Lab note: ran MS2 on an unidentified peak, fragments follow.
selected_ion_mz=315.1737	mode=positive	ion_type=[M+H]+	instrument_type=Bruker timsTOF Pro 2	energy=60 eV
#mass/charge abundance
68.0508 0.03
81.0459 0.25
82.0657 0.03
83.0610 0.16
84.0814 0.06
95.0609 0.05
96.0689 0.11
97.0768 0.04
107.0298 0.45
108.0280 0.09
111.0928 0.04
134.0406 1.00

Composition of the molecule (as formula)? C16H19FN6
Please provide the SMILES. CN(C)C1CN(Cc2cccc(C#N)c2F)CC1n1ccnn1
